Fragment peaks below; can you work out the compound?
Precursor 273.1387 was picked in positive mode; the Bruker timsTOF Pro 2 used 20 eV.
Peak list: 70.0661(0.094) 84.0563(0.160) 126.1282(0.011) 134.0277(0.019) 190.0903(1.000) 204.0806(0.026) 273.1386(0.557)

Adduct [M+H]+ -> M = 273.1387 - 1.0073 = 272.1314 Da
Taking C11H20N4O2S from the 17 candidates at 10 ppm (+2.7 ppm error, RDBE 4).
Product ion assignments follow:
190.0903 C8H16NO2S+, loss of C3H5N3
84.0563 C3H6N3+, loss of C8H15NO2S
70.0661 C4H8N+, loss of C7H13N3O2S; pyrrolinium (proline/pyrrolidine immonium)
Which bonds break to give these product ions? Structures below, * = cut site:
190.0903 *C1CCCN1S(=O)(=O)CC(C)C
84.0563 *c1nncn1C
70.0661 *C1CCCN1*
Answer: C11H20N4O2S, CC(C)CS(=O)(=O)N1CCCC1c1nncn1C
Be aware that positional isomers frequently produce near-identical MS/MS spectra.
